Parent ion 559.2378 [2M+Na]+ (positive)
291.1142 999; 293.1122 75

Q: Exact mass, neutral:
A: 268.1245
Q: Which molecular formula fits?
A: C13H20N2O2S
Q: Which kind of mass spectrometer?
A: Bruker timsTOF Pro 2
Q: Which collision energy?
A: stepped 20/40/60 eV
Q: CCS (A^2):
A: 233.5
